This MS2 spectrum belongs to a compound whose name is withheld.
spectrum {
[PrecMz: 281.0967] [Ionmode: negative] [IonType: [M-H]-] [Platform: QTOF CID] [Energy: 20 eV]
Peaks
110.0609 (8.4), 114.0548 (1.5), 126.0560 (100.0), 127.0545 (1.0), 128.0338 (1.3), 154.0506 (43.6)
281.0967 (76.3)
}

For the [M-H]- case the neutral comes to 281.0967 + 1.0073 = 282.1040 Da.
Elemental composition C13H18N2O3S (+0.6 ppm, RDBE 6), picked from 33 formulas within 10 ppm.
Working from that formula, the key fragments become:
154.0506 C7H8NO3-, loss of C6H9NS
126.0560 C6H8NO2-, loss of C7H9NOS
110.0609 C6H8NO-, loss of C7H9NO2S
Pieces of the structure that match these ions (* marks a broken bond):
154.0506 *C(=O)CN1CCCC1C(=O)O
126.0560 *CN1CCCC1C(=O)O
Taken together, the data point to C(C(=O)N(C)Cc1cccs1)N1CCCC1C(=O)O (C13H18N2O3S).
Closely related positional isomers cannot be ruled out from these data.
